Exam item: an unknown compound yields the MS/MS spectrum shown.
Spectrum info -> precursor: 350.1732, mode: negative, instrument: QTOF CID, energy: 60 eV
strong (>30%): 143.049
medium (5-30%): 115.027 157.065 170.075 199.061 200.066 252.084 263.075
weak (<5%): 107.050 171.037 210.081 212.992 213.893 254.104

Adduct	[M-H]-
Formula	C18H21N7O
Groups	amide; tertiary amine; benzene ring; piperazine; imidazole
Smiles	CN1CCN(C(=O)c2ccc(-c3ncn[nH]3)cc2)CC1c1nccn1C
